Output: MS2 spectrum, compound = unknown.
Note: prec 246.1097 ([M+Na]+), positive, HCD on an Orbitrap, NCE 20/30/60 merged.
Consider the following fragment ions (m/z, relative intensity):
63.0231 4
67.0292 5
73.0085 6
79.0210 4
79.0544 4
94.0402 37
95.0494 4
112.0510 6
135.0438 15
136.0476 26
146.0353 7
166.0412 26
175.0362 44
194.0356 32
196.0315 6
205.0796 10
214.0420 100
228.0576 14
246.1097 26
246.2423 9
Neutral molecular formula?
C12H17NO3
Deduced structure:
O=C(O)C1CC=CCC1C(=O)N1CCCC1
